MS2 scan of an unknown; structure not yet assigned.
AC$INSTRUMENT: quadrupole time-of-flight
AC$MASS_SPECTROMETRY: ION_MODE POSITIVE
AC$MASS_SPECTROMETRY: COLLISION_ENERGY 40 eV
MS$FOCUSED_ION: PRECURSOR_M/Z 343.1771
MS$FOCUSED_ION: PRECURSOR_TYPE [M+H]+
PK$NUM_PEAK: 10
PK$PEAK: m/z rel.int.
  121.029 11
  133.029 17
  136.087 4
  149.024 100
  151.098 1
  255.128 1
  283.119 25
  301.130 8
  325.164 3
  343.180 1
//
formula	C18H22N4O3
smiles	CC(C)n1cnnc1C1CCCN(C(=O)c2cccc(C(=O)O)c2)C1
name	3-{3-[4-(propan-2-yl)-4H-1,2,4-triazol-3-yl]piperidine-1-carbonyl}benzoic acid
